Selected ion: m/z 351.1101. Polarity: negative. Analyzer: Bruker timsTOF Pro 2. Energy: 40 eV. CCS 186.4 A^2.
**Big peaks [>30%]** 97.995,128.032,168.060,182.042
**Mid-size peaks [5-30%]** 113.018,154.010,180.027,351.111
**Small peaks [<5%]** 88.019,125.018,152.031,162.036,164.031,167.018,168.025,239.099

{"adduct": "[M-H]-", "candidate_formulas": "C16H18F2N4OS (+1.2 ppm), C13H25ClF3O3P (-2.3 ppm), C15H20N4O4S (-8.9 ppm); 91 CHNOPSFCl formulas within 10 ppm", "formula": "C16H18F2N4OS", "precursor_ion": "C16H17F2N4OS-", "fragments": "182.042 C9H6F2NO-; 128.032 C6H4F2N-; 97.995 C3H2N2S-", "rdbe": "9", "smiles": "O=C(CCN1CCN(c2nccs2)CC1)Nc1ccc(F)c(F)c1"}
